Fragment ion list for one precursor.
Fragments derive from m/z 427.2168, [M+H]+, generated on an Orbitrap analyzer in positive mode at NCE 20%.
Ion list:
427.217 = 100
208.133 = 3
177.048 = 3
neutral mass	426.2089
precursor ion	C23H31N4O2S+
formula	C23H30N4O2S
rdbe	11
smiles	O=C1C2CCCCC2C(=O)N1CCCCN1CCN(c2nsc3ccccc23)CC1
name	Perospirone
